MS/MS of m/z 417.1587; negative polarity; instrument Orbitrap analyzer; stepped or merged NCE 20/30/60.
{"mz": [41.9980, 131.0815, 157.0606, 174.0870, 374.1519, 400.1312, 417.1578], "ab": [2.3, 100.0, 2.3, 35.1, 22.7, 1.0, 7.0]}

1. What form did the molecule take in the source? [M-H]-
2. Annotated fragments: 374.1519 C19H24N3O3S-; 174.0870 C6H12N3O3-; 131.0815 C5H11N2O2-
3. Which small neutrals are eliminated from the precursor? CHNO (isocyanic acid) to 374.1519
4. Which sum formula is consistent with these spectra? C20H26N4O4S
5. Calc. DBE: 10
6. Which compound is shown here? (2R)-5-(carbamoylamino)-2-(2-{2-[4-(propan-2-yl)phenyl]-1,3-thiazol-4-yl}acetamido)pentanoic acid
7. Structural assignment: CC(C)c1ccc(-c2nc(CC(=O)NC(CCCNC(N)=O)C(=O)O)cs2)cc1
